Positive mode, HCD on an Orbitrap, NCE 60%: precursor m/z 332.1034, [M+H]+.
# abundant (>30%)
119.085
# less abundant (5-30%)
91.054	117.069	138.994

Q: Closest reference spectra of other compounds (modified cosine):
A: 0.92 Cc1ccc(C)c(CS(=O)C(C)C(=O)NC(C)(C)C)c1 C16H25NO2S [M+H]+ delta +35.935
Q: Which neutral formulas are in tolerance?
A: C10H23FN3O2PS2 (+2.4 ppm), C16H20ClF2NS (-3.6 ppm), C18H18ClNO3 (-4.2 ppm); 35 CHNOPSFCl formulas within 5 ppm
Q: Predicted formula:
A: C18H18ClNO3
Q: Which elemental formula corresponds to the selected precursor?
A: C18H19ClNO3+
Q: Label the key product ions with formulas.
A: 138.994 C7H4ClO+, 119.085 C9H11+, 117.069 C9H9+, 91.054 C7H7+
Q: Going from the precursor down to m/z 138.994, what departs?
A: C11H15NO2
Q: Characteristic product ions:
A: 91.054 = benzyl/tropylium
Q: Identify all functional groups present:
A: ester; amide; benzene ring; aryl chloride
Q: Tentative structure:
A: Cc1ccc(C(C)NC(=O)COC(=O)c2cccc(Cl)c2)cc1
